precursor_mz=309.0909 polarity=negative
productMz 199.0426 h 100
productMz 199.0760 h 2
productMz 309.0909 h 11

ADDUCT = [M-H]-
NEUTRAL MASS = 310.0987
FORMULA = C14H18N2O4S
FRAGMENTS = 199.0426 C9H11O3S-
RDBE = 7
SMILES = COc1c(C)cc(C)cc1S(=O)(=O)Nc1c(C)noc1C
INSTRUMENT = Orbitrap ID-X
COLLISION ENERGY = 15% (normalized)
